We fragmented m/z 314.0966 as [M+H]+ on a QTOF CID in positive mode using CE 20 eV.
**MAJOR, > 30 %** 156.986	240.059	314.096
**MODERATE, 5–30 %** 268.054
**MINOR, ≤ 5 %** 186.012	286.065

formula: C15H17ClFNO3
smiles: N1(C(=O)c2cc(Cl)ccc2F)CCC(C(=O)OCC)CC1
